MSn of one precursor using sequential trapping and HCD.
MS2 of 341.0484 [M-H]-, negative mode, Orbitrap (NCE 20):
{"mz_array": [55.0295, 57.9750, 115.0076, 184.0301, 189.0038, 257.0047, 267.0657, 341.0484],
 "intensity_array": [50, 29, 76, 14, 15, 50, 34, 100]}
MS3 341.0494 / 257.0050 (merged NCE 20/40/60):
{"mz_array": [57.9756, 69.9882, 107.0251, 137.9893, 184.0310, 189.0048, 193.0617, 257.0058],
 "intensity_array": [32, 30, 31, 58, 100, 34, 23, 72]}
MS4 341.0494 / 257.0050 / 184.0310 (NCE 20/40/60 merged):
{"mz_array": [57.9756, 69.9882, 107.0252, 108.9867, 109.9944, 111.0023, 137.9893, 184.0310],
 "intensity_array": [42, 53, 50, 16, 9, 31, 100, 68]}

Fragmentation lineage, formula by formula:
C11H13N6O3S2-, minus C2H4N4 gives C9H9N2O3S2-, minus C2HOS gives C7H8N2O2S-
1. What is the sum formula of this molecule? C11H14N6O3S2
2. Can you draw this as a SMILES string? CCOC(=O)c1sc(NC(=O)CSc2nnnn2C)nc1C
